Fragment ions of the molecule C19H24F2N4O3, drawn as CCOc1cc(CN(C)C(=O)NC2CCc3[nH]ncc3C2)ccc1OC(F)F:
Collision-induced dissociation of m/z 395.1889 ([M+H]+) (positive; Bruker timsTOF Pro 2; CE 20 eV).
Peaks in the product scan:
121.0767 3; 138.1032 3; 164.0806 7 [C8H10N3O+]; 201.0730 53 [C10H11F2O2+]; 296.1406 3; 327.1458 7 [C17H19N4O3+]; 338.1682 17; 355.1769 12 [C19H23N4O3+]; 375.1831 30 [C19H24FN4O3+]; 395.1899 100 [C19H25F2N4O3+]
